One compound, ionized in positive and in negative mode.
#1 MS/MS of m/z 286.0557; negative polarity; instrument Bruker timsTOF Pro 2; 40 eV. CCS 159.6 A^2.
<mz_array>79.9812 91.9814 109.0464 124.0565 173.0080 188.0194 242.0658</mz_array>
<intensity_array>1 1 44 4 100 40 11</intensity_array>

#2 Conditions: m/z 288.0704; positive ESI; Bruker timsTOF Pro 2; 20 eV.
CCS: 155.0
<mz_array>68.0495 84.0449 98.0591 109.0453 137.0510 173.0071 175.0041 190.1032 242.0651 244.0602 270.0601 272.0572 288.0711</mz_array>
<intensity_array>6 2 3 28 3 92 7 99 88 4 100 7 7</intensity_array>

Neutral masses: 287.0630 from 286.0557 as [M-H]-, 287.0631 from 288.0704 as [M+H]+.
FORMULA: C12H14FNO4S
FRAGMENTS: from the [M-H]- precursor, 242.0658 C11H13FNO2S-, 188.0194 C7H7FNO2S-, 173.0080 C7H6FO2S-, 109.0464 C7H6F-
SMILES: Cc1cc(F)ccc1S(=O)(=O)N1CCC(C(=O)O)C1
